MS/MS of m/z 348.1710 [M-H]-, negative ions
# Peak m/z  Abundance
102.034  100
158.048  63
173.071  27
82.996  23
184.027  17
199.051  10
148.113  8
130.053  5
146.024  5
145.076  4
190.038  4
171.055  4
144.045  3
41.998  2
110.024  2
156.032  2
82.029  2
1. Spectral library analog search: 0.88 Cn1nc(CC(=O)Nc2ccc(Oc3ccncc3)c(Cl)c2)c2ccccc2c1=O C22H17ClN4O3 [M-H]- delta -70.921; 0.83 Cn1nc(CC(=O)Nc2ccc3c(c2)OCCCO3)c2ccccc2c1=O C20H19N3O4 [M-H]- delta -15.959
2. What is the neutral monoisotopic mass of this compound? 349.1790
3. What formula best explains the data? C21H23N3O2
4. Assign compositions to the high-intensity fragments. 173.071 C10H9N2O-; 158.048 C9H6N2O-; 102.034 C7H4N-
5. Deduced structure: CCCCc1ccc(NC(=O)Cc2nn(C)c(=O)c3ccccc23)cc1
6. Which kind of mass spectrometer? Orbitrap ID-X
7. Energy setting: NCE 60
